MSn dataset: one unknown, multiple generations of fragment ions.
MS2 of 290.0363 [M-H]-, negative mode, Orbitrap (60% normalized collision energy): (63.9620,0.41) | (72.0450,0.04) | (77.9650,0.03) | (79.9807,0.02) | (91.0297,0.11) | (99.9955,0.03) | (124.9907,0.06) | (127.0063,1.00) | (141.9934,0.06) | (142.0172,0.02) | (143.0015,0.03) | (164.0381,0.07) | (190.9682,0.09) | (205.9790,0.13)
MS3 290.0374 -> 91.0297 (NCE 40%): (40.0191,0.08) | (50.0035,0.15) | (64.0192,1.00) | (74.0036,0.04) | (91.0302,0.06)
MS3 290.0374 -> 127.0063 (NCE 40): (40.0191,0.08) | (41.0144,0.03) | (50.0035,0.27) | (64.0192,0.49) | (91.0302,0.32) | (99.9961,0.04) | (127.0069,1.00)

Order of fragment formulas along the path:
C10H13ClN3O3S- -(C5H10ClNO3S)-> C5H3N2-
C10H13ClN3O3S- -(C5H9NO3S)-> C5H4ClN2-
- Which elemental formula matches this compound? C10H14ClN3O3S
- Elucidated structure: CC1(NS(=O)(=O)c2cc(Cl)cnc2N)CCOC1
